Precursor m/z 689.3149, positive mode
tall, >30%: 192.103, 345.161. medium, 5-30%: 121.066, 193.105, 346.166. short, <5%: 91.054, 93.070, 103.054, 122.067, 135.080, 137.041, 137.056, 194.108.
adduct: [2M+H]+
formula: C19H21FN2O3
precursor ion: C38H43F2N4O6+
smiles: CCNC(=O)COc1cccc(CNC(=O)c2cc(C)ccc2F)c1
instrument: Bruker timsTOF Pro 2
collision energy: 20/40/60 eV combined
ccs: 245.0
